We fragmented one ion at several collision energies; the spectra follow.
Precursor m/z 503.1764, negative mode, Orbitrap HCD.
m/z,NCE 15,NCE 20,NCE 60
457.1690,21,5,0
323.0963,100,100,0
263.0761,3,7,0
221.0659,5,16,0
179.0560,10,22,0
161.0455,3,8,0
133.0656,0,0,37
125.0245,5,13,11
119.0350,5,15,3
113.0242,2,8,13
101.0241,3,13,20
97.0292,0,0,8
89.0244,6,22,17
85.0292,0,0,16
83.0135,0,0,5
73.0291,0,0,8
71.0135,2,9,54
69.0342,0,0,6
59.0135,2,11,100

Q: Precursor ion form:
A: [M+HCOO]-
Q: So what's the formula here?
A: C21H30O11
Q: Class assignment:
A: Organooxygen compounds / Carbohydrates and carbohydrate conjugates
Q: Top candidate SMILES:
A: C=CCc1ccc(OC2OC(COC3OC(CO)C(O)C(O)C3O)C(O)C(O)C2O)cc1
